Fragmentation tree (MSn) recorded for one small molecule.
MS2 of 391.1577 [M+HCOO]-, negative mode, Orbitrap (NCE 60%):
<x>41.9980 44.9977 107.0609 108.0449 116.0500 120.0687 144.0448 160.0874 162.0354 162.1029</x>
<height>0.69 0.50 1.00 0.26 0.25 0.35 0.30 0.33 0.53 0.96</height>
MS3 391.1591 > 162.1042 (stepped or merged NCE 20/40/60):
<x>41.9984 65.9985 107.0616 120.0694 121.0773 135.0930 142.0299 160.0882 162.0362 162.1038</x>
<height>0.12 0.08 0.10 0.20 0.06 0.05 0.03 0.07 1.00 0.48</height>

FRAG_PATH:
C19H21F2N4O3- -(C10H9F2NO3)-> C9H12N3-
{"formula": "C18H20F2N4O", "smiles": "O=C(NC(c1ccccc1)C(F)F)N1CCn2nc(C3CC3)cc2C1"}
